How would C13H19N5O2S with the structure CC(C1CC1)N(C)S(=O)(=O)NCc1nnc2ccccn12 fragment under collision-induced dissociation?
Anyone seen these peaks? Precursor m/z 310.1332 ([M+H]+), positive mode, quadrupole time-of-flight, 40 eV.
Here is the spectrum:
+++ (>30%): 211.029 [C7H7N4O2S+],147.067 [C7H7N4+]. ++ (5-30%): 120.057 [C6H6N3+],93.046,119.049,133.064,132.056 [C7H6N3+],146.060. + (<5%): 78.035.
